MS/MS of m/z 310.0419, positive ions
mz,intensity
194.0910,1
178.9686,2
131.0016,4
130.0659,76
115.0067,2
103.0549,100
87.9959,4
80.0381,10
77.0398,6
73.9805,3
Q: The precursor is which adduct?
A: [M+H-NH3]+
Q: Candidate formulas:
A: C9H18Cl2F2N2O4 (0.0 ppm), C8H18ClF3N4S2 (-0.5 ppm), C13H15ClN4O2S (+2.3 ppm), C11H14N6O2S2 (-2.4 ppm), C9H13F2N4O5P (+6.2 ppm); 95 CHNOPSFCl formulas within 10 ppm
Q: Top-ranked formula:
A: C13H15ClN4O2S
Q: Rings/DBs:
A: 8
Q: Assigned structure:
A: Cn1ncc(Cl)c1S(=O)(=O)NC1Cc2ccccc2C1N
Q: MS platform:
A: Bruker timsTOF Pro 2
Q: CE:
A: 40 eV
Q: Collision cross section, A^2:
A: 171.6
